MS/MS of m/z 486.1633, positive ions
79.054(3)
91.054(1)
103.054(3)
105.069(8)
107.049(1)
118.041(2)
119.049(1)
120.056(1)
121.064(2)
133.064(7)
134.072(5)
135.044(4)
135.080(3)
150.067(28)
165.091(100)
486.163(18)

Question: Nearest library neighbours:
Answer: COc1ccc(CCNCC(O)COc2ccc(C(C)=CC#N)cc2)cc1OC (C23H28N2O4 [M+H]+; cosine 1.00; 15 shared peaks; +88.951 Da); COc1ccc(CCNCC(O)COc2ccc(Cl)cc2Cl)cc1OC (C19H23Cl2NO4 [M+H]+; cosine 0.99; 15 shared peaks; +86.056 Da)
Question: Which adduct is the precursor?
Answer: [M+H]+
Question: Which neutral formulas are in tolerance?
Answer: C25H22F3N3O4 (-0.4 ppm), C14H34Cl2N5O7P (-2.6 ppm), C16H29Cl2F4N5O3 (-4.8 ppm); 167 CHNOPSFCl formulas within 5 ppm
Question: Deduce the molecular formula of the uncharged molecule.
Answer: C25H22F3N3O4
Question: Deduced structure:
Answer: c1(Cn2c(=O)n(CCc3ccc(OC)c(OC)c3)c(=O)c3ncccc32)cccc(C(F)(F)F)c1
Question: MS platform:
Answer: Orbitrap ID-X
Question: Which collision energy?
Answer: merged NCE 20/30/60
